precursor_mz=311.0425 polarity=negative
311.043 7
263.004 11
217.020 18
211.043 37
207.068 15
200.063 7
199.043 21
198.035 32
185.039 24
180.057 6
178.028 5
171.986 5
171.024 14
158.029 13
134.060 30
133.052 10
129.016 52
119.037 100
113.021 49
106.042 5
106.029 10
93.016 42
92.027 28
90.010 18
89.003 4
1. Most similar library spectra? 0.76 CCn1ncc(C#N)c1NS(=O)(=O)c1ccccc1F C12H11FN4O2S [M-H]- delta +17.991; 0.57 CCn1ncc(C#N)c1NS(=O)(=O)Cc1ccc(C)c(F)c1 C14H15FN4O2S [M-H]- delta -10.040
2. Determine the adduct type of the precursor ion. [M-H]-
3. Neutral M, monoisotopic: 312.0493
4. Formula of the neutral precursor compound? C12H10F2N4O2S
5. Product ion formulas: 263.004 C10H4FN4O2S-; 133.052 C6H5N4-; 113.021 C6H3F2-; 106.042 C5H4N3-; 90.010 C4N3-
6. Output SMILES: CCn1ncc(C#N)c1NS(=O)(=O)c1c(F)cccc1F
7. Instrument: Bruker timsTOF Pro 2
8. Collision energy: 40 eV
9. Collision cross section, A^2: 158.6
